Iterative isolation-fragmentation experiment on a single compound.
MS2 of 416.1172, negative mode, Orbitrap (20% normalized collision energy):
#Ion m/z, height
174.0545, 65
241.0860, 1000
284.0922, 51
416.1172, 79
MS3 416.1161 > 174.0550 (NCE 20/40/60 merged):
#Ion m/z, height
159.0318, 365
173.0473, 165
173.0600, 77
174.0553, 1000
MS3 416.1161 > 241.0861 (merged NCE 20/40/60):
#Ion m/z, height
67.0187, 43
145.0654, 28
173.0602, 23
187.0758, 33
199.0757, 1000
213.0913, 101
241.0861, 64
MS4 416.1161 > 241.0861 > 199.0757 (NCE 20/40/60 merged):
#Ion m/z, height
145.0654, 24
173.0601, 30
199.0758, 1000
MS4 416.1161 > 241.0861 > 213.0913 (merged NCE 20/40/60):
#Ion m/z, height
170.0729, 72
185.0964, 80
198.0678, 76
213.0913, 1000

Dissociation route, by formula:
C21H22NO6S- -(C6H9NO3S)-> C15H13O3- -(C2H2O)-> C13H11O2-
C21H22NO6S- -(C6H9NO3S)-> C15H13O3- -(CO)-> C14H13O2-
1. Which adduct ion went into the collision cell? [M-H]-
2. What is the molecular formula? C21H23NO6S
3. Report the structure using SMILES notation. C1CS(=O)(=O)CC1(C)NC(=O)Cc1c(C)c2c(cc(C)c3c(C)coc32)oc1=O
